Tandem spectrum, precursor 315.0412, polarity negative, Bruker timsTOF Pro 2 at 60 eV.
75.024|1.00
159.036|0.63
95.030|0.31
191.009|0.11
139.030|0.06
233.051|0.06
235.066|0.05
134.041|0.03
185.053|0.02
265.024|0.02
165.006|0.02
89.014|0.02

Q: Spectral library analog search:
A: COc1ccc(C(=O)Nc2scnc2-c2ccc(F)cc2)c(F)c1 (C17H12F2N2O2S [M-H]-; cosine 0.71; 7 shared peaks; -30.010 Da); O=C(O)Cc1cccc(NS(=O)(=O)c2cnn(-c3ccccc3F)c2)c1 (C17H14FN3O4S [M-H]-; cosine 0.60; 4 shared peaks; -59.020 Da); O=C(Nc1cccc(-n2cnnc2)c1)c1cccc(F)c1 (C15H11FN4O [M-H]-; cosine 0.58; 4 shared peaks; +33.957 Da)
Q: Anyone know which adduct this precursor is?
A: [M-H]-
Q: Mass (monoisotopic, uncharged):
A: 316.0482
Q: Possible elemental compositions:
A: C10H9F5N2O4 (+0.7 ppm), C10H18ClFN2O2S2 (+0.8 ppm), C16H10F2N2OS (+0.9 ppm), C21H10ClF (+9.4 ppm); 87 CHNOPSFCl formulas within 10 ppm
Q: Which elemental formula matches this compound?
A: C16H10F2N2OS
Q: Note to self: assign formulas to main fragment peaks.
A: 95.030 C6H4F-, 75.024 C6H3-
Q: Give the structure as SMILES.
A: O=C(Nc1scnc1-c1ccc(F)cc1)c1ccccc1F
